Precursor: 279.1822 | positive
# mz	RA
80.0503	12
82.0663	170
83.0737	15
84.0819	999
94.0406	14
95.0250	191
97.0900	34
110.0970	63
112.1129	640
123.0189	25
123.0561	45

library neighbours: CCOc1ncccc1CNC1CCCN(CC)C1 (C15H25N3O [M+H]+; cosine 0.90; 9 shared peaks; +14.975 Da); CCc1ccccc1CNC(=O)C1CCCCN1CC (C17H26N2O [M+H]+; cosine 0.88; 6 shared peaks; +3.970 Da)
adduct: [M+H]+
neutral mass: 278.1743
formula: C14H22N4O2
fragments: 112.1129 C7H14N+, 95.0250 C4H3N2O+, 84.0819 C5H10N+
diagnostic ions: 84.0819 = tetrahydropyridinium (piperidine type)
groups: amide; tertiary amine; piperidine
smiles: CCOc1cnc(C(=O)NC2CCCN(CC)C2)cn1
instrument: Bruker timsTOF Pro 2
collision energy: 60 eV
ccs: 175.2
